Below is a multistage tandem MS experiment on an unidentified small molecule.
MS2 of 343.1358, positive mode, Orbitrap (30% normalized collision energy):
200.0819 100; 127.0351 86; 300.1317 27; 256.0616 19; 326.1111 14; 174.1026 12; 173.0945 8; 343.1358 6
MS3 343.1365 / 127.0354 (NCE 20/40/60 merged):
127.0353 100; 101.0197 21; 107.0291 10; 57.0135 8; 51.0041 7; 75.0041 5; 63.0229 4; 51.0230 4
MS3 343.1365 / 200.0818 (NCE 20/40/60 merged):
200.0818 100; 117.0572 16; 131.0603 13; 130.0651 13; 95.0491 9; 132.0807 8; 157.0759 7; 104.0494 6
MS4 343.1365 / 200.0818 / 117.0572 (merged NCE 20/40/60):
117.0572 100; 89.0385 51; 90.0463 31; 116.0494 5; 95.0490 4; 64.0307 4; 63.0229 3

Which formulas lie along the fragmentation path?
C18H17F2N4O+, minus C11H12N4O gives C7H5F2+
C18H17F2N4O+, minus C7H7F2N gives C11H10N3O+
Adduct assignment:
[M+H]+
State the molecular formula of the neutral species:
C18H16F2N4O
Which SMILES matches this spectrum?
Cc1cc(NC(=O)NCc2ccc(F)c(F)c2)nn1-c1ccccc1
